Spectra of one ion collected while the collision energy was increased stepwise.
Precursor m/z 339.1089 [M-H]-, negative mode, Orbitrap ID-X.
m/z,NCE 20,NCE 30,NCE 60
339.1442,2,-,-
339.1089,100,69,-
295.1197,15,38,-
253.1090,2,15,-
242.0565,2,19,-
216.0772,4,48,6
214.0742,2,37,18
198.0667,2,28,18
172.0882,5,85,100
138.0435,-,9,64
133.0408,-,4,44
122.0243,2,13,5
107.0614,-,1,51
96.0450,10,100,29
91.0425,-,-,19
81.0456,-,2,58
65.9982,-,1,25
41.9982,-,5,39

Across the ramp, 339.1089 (C17H15N4O4-) is the base peak at the low end and 172.0882 (C10H10N3-) at the high end.
fragments: 295.1197 C16H15N4O2-; 253.1090 C14H13N4O-; 242.0565 C12H8N3O3-; 216.0772 C11H10N3O2-; 214.0742 C12H10N2O2-; 198.0667 C11H8N3O-; 172.0882 C10H10N3-; 138.0435 C6H6N2O2-
formula: C17H16N4O4
smiles: Cc1noc(C)c1C(=O)Nc1cccc(-n2ncc(C(=O)O)c2C)c1
